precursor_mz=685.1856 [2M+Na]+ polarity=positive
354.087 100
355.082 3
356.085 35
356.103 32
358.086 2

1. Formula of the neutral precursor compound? C18H18ClNO3
2. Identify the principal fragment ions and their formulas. 354.087 C18H18ClNNaO3+
3. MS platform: Bruker timsTOF Pro 2
4. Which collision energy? 40 eV
5. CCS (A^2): 252.0
